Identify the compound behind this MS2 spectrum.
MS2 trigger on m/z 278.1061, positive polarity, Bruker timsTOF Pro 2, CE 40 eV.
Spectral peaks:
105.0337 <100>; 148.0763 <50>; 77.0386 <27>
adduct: [M+H]+
neutral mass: 277.0982
precursor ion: C14H17ClN3O+
fragments: 148.0763 C9H10NO+, 105.0337 C7H5O+, 77.0386 C6H5+
diagnostic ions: 105.0337 = benzoyl; 77.0386 = phenyl
formula: C14H16ClN3O
rdbe: 8
groups: amide, benzene ring, pyrazole, aryl chloride
smiles: Cc1nn(CCNC(=O)c2ccccc2)c(C)c1Cl
